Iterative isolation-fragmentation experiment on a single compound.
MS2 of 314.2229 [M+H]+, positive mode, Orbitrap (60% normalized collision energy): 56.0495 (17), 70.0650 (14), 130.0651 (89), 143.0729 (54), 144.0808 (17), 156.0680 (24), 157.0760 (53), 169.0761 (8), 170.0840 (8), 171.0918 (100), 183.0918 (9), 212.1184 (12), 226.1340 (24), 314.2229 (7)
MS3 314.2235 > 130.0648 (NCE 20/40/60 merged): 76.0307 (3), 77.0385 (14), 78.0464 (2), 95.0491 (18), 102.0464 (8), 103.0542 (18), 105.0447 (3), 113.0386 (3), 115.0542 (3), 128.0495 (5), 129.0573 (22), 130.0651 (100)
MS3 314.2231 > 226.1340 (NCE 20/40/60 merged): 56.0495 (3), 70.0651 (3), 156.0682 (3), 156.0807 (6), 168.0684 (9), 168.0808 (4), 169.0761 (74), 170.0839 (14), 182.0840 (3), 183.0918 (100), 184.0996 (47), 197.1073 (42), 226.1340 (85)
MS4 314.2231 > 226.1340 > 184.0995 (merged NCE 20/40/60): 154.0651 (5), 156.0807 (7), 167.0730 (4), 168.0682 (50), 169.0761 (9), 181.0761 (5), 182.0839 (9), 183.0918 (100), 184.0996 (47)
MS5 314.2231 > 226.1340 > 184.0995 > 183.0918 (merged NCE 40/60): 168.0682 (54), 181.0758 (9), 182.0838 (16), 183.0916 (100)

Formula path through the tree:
C19H28N3O+ -(C10H20N2O)-> C9H8N+
C19H28N3O+ -(C5H12O)-> C14H16N3+ -(C2H4N)-> C12H12N2+ -(H)-> C12H11N2+
What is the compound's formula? C19H27N3O. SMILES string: c1cccc2nccc(N3CCN(CC(O)C(C)(C)C)CC3)c12. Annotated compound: 3,3-dimethyl-1-[4-(quinolin-4-yl)piperazin-1-yl]butan-2-ol.
